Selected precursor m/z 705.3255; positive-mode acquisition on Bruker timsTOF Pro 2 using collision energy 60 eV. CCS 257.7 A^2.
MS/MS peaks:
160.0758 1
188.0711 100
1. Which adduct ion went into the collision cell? [2M+H]+
2. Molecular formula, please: C21H21FN2O2
3. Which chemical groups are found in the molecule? amide, lactam, benzene ring, aryl fluoride
4. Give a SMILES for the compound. O=C1CCCN1c1ccc(C(=O)N(Cc2ccccc2F)C2CC2)cc1
